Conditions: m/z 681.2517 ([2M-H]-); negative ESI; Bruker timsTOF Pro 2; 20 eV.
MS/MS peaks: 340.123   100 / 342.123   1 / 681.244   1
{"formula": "C16H23NO5S"}
